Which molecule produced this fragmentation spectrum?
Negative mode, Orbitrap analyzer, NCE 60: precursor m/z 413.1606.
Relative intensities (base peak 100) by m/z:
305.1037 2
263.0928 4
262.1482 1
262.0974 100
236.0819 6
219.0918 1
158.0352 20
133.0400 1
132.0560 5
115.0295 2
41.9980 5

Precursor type [M-H]-; M(neutral) = 413.1606 + 1.0073 = 414.1679 Da.
Candidates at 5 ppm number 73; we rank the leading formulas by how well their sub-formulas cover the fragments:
C17H19FN10O2 +0.6 ppm, 99%
C18H23N8O2P -0.7 ppm, 99%
C24H22N4O3 -3.2 ppm, 99%
Candidate C24H22N4O3 preferred (-3.2 ppm, RDBE 16); candidates such as C17H19FN10O2 achieve the same coverage only with more heteroatom kinds.
Here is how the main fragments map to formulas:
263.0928 C15H11N4O-, loss of C9H10O2
262.0974 C16H12N3O-, loss of C8H9NO2
236.0819 C14H10N3O-, loss of C10H11NO2
158.0352 C8H4N3O-, loss of C16H17NO2
132.0560 C7H6N3-, loss of C17H15NO3
41.9980 CNO-, loss of C23H21N3O2; cyanate
Spectrum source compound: CC(NC(=O)OCc1ccccc1)c1ccc(C(=O)Nc2ccnc3[nH]ccc23)cc1, C24H22N4O3.
